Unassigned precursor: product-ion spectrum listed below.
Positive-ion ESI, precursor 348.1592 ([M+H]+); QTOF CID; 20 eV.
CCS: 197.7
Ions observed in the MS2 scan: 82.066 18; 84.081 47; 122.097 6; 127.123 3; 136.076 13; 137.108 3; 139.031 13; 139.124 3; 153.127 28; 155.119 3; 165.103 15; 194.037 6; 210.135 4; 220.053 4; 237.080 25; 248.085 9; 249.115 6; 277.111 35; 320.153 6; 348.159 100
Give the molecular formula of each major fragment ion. 210.135 C9H16N5O+, 139.031 C8H8Cl+, 122.097 C8H12N+, 84.081 C5H10N+, 82.066 C5H8N+
Q: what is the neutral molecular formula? C17H22ClN5O
Anyone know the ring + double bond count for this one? 9
Structural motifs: amide; secondary amine; benzene ring; piperidine; aryl chloride
Top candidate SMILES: Cc1c(C(=O)NC(C)c2cccc(Cl)c2)nnn1C1CCNCC1
